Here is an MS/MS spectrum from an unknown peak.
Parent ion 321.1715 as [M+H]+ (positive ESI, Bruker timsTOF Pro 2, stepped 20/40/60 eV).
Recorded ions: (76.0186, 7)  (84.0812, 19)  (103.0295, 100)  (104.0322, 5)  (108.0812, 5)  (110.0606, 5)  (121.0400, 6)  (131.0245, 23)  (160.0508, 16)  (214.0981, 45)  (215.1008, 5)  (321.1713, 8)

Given [M+H]+, one obtains M = 321.1715 - 1.0073 = 320.1642 Da.
10 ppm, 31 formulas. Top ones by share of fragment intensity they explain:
C19H20N4O +1.6 ppm, 96%
C16H21FN4O2 -2.0 ppm, 96%
C17H25N2O2P -3.6 ppm, 70%
C18H25ClN2O -4.1 ppm, 70%
C16H24N4OS -8.9 ppm, 96%
Fragment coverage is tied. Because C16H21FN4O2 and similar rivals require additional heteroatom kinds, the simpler C19H20N4O is chosen (+1.6 ppm; RDBE 12).
Which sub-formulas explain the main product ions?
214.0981 C12H12N3O+, loss of C7H9N
160.0508 C8H6N3O+, loss of C11H15N
131.0245 C7H3N2O+, loss of C12H18N2
121.0400 C6H5N2O+, loss of C13H16N2
110.0606 C6H8NO+, loss of C13H13N3
108.0812 C7H10N+, loss of C12H11N3O
103.0295 C6H3N2+, loss of C13H18N2O
84.0812 C5H10N+, loss of C14H11N3O; tetrahydropyridinium (piperidine type)
76.0186 C5H2N+, loss of C14H19N3O
The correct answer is 2-{4-[(3-methylphenyl)amino]piperidine-1-carbonyl}pyridine-4-carbonitrile, C19H20N4O, SMILES Cc1cccc(NC2CCN(C(=O)c3cc(C#N)ccn3)CC2)c1.
